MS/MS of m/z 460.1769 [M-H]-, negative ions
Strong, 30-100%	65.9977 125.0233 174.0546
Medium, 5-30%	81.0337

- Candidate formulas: C15H25ClF5N9 (0.0 ppm), C27H27NO6 (+0.7 ppm), C18H37FNO5PS2 (+1.5 ppm), C22H34Cl2FN3S (+1.6 ppm), C18H33ClFNO9 (+3.0 ppm); 99 CHNOPSFCl formulas within 5 ppm
- Neutral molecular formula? C27H27NO6
- Tentative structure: CCCCOc1ccccc1C1C(C(=O)OCc2ccccc2)=C(N)Oc2cc(C)oc(=O)c21
- Instrument: Orbitrap ID-X
- Energy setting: stepped or merged NCE 15/20/60
